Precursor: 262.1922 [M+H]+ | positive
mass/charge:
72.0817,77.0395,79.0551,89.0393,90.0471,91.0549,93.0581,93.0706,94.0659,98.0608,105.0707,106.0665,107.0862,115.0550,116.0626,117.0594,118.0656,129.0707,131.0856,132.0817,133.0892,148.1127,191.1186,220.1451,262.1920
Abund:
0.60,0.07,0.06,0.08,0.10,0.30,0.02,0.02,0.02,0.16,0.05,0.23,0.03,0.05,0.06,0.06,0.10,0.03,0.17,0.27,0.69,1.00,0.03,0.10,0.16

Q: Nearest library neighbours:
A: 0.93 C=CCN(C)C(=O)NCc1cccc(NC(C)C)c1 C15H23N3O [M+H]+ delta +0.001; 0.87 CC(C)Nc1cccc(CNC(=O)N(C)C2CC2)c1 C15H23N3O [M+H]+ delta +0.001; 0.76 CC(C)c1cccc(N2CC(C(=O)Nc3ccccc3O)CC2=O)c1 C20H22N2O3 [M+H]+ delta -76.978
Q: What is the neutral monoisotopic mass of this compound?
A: 261.1841
Q: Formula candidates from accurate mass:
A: C12H24FN3O2 (-1.3 ppm), C15H23N3O (+3.1 ppm), C13H28NO2P (-3.2 ppm), C12H27N3OS (-9.8 ppm); 6 CHNOPSFCl formulas within 10 ppm
Q: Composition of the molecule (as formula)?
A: C15H23N3O
Q: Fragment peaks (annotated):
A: 148.1127 C10H14N+; 133.0892 C9H11N+; 132.0817 C9H10N+; 131.0856 C10H11+; 106.0665 C7H8N+; 98.0608 C5H8NO+; 91.0549 C7H7+; 72.0817 C4H10N+
Q: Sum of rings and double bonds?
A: 6
Q: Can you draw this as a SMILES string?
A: CC(C)Nc1cccc(CNC(=O)N2CCCC2)c1
Q: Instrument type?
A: Bruker timsTOF Pro 2
Q: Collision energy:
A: stepped 20/40/60 eV
Q: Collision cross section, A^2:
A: 169.0
